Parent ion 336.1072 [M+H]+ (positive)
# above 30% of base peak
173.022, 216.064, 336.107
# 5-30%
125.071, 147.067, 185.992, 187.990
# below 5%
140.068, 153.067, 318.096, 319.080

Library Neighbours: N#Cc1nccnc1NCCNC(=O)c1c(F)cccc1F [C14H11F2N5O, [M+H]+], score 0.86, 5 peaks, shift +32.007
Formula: C15H12F3N5O
Precursor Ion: C15H13F3N5O+
Groups: amide, nitrile, benzene ring, trifluoromethyl
Smiles: N#Cc1nccnc1NCCNC(=O)c1ccc(C(F)(F)F)cc1
Name: N-{2-[(3-cyanopyrazin-2-yl)amino]ethyl}-4-(trifluoromethyl)benzamide
Instrument: Bruker timsTOF Pro 2
Collision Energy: 20 eV
Ccs: 179.4
